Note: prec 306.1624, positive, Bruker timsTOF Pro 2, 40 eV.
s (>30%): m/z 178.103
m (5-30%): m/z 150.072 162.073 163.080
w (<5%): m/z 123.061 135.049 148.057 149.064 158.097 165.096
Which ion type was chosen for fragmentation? [M+H]+
Give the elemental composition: C16H20FN3O2
Compound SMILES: Cc1ccc(F)c2c1CCCN2CC(=O)N1CCNC(=O)C1
